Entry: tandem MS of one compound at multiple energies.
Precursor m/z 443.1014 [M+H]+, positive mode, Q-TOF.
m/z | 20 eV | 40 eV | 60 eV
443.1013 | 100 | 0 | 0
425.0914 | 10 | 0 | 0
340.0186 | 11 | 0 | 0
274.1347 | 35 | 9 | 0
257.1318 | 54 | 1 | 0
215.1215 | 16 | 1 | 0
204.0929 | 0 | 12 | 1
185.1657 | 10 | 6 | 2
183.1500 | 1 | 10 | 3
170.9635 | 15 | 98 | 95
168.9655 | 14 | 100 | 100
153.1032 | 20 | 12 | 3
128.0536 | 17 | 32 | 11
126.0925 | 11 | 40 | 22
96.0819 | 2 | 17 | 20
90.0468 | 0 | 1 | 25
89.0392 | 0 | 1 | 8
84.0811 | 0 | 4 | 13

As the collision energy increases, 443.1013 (C19H28BrN2O3S+) gives way to 168.9655 (C7H6Br+) as the dominant ion.
fragments	425.0914 C19H26BrN2O2S+; 274.1347 C12H22N2O3S+; 257.1318 C12H21N2O2S+; 215.1215 C10H19N2OS+; 204.0929 C8H16N2O2S+; 183.1500 C10H19N2O+; 168.9655 C7H6Br+; 153.1032 C8H13N2O+
formula	C19H27BrN2O3S
smiles	CC(C)C(=O)NCC1CCCN(C(=O)CS(=O)Cc2ccc(Br)cc2)C1
